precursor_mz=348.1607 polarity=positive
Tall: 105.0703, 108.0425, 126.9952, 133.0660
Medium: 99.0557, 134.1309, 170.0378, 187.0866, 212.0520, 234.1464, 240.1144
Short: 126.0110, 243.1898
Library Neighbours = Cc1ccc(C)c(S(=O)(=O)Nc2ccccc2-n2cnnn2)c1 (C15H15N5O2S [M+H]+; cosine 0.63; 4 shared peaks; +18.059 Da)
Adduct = [M+Na]+
Formula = C17H27NO3S
Precursor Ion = C17H27NNaO3S+
Smiles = c1ccc(C)cc1CS(=O)(=O)N1CCC(OCC(C)C)CC1
Instrument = Bruker timsTOF Pro 2
Collision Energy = 40 eV
Ccs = 184.3
